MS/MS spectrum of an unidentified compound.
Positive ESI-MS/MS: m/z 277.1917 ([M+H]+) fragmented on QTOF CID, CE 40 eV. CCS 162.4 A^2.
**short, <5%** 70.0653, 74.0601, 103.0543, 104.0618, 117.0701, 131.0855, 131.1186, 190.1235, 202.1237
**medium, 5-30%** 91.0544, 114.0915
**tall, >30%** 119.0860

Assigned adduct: [M+H]+. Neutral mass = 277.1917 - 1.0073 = 276.1844 Da.
Candidates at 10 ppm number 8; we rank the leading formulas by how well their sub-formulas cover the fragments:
C16H24N2O2 +2.3 ppm, 100%
C9H21FN8O +7.9 ppm, 23%
C13H25FN2O3 -1.8 ppm, 18%
C13H28N2O2S -9.9 ppm, 18%
Top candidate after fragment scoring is C16H24N2O2 at +2.3 ppm with RDBE 6.
So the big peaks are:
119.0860 C9H11+, loss of C7H14N2O2
114.0915 C6H12NO+, loss of C10H13NO
91.0544 C7H7+, loss of C9H18N2O2; benzyl/tropylium
Possible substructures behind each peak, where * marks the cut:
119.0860 *Cc1cc(C)ccc1C
We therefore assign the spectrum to Cc1ccc(C)c(CC(=O)N2CCOC(C(C)N)C2)c1, a compound of formula C16H24N2O2.
A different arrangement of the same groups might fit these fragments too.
